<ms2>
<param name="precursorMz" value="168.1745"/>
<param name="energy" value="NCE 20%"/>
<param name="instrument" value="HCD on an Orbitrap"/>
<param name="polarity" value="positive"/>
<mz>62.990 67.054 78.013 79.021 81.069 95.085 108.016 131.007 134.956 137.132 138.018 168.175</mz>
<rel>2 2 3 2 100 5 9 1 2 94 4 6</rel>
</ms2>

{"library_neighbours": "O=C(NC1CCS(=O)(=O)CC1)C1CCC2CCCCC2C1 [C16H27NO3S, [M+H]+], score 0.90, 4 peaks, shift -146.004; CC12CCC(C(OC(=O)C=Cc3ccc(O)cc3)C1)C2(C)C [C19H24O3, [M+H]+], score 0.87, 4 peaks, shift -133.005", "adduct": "[M+H]+", "candidate_formulas": "C11H21N (-1.1 ppm)", "formula": "C11H21N", "fragments": "137.132 C10H17+, 95.085 C7H11+, 81.069 C6H9+", "class": "Lipids and lipid-like molecules > Prenol lipids > Monoterpenoids", "np_class": "Terpenoids; Monoterpenoids", "smiles": "CC1(NC)C2CCC(C2)C1(C)C", "name": "N,2,3,3-tetramethylbicyclo[2.2.1]heptan-2-amine"}
